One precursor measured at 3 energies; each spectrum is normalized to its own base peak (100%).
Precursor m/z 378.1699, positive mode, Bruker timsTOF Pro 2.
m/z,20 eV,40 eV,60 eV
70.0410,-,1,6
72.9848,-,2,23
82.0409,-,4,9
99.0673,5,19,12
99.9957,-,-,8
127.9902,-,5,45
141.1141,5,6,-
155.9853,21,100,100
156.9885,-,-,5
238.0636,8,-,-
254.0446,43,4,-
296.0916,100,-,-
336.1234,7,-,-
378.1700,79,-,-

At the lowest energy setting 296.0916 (C12H15ClN5O2+) is the base peak; at the highest, 155.9853 (C6H3ClNO2+) is.
adduct	[M+H]+
fragments	296.0916 C12H15ClN5O2+; 254.0446 C9H9ClN5O2+; 155.9853 C6H3ClNO2+; 127.9902 C5H3ClNO+; 99.0673 C3H7N4+
formula	C18H24ClN5O2
smiles	CC(C)n1cnnc1CNC(=O)c1cnc(OC2CCCCC2)c(Cl)c1
